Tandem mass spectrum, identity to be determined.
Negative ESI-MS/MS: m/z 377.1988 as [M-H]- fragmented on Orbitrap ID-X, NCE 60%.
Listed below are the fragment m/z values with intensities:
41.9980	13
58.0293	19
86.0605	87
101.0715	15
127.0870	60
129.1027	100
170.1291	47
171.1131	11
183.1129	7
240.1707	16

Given [M-H]-, one obtains M = 377.1988 + 1.0073 = 378.2061 Da.
Accurate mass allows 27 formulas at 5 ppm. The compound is C19H27FN4O3 (-1.7 ppm, 8 rings plus double bonds).
The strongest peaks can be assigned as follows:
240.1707 C12H22N3O2-, loss of C7H4FNO
171.1131 C8H15N2O2-, loss of C11H11FN2O
170.1291 C8H16N3O-, loss of C11H10FNO2
129.1027 C6H13N2O-, loss of C13H13FN2O2
127.0870 C6H11N2O-, loss of C13H15FN2O2
101.0715 C4H9N2O-, loss of C15H17FN2O2
86.0605 C4H8NO-, loss of C15H18FN3O2
58.0293 C2H4NO-, loss of C17H22FN3O2
41.9980 CNO-, loss of C18H26FN3O2; cyanate
Bond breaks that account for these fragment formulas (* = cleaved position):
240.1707 *N1CCCC(C(=O)NCCNC(=O)C(C)C)C1
171.1131 *C(*)C(=O)NCCNC(=O)C(C)C
170.1291 *NCCNC(=O)C1CCCN(*)C1
129.1027 *NCCNC(=O)C(C)C
Output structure CC(C)C(=O)NCCNC(=O)C1CCCN(C(=O)Nc2ccccc2F)C1, formula C19H27FN4O3.
